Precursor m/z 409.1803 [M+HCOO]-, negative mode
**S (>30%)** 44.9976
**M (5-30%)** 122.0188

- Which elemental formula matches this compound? C19H28N2O3S
- Formula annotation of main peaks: 44.9976 CHO2-
- Rings/DBs: 7
- Which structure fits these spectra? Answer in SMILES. COC(=O)N1CCC(CNC(=O)Cc2ccc(SC(C)C)cc2)CC1
- MS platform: Orbitrap ID-X
- CE: 60% (normalized)
